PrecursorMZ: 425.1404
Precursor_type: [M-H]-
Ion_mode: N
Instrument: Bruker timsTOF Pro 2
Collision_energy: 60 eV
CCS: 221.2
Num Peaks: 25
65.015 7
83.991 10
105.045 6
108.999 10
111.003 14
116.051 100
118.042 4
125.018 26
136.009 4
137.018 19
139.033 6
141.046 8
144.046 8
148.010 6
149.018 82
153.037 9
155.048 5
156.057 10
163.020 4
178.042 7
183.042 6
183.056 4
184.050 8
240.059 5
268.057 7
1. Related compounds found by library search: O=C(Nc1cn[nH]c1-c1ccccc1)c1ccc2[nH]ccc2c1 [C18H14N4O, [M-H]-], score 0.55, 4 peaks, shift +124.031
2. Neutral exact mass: 426.1474
3. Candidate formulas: C11H24FN10O3PS (+0.4 ppm), C20H22N6O3S (+0.6 ppm), C12H26F4N6O2S2 (-4.2 ppm); 214 CHNOPSFCl formulas within 10 ppm
4. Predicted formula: C20H22N6O3S
5. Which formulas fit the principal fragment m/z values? 149.018 C7H5N2S-; 137.018 C6H5N2S-; 125.018 C5H5N2S-
6. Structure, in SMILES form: CC(C)(C)OC(=O)N1CCc2nc(NC(=O)c3cn(-c4ccccc4)nn3)sc2C1
